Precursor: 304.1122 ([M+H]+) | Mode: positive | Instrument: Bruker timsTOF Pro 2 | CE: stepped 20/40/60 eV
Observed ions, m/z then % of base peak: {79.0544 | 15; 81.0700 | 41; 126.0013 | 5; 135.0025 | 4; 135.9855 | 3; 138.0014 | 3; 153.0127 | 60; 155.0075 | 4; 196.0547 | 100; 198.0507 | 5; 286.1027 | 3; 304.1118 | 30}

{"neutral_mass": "303.1041", "formula": "C15H17N3O2S", "rdbe": "9", "smiles": "[nH]1c(CN(C)C(=O)C2CC=CCC2)nc2ccsc2c1=O"}
